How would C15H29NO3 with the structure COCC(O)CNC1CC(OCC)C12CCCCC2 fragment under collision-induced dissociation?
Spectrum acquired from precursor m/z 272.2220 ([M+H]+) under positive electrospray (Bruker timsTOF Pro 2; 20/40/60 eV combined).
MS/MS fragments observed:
strong (>30%): 79.055 [C6H7+] 93.070 [C7H9+] 121.102 [C9H13+] 272.223 [C15H30NO3+]
medium (5-30%): 67.055 [C5H7+] 77.039 [C6H5+] 81.071 [C6H9+] 85.065 [C5H9O+] 91.055 [C7H7+] 95.086 [C7H11+] 106.087 [C4H12NO2+] 167.143 [C11H19O+] 226.180 [C13H24NO2+]
weak (<5%): 123.117 [C9H15+] 139.112 [C9H15O+]
